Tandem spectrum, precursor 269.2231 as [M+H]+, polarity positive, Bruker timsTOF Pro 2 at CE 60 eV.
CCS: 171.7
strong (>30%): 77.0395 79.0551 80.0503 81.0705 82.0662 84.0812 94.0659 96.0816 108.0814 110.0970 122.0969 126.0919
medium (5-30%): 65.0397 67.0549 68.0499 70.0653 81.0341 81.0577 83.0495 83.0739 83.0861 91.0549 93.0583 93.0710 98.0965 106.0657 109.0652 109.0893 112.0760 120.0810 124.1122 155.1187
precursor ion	C15H29N2O2+
fragments	126.0919 C7H12NO+; 122.0969 C8H12N+; 108.0814 C7H10N+; 81.0705 C6H9+; 79.0551 C6H7+
formula	C15H28N2O2
groups	amide; alcohol; tertiary amine; piperidine
smiles	NC(=O)CC1CCCN(CC(O)CC2CCCC2)C1
